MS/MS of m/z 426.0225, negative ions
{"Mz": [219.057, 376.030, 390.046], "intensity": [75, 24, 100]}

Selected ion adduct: [M+Cl]-
So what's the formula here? C18H12ClF2N3O3
Give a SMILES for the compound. COc1cc(=O)n(-c2ccc(F)cc2)nc1C(=O)Nc1ccc(F)c(Cl)c1
Which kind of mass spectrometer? Orbitrap ID-X
CE: 20% (normalized)
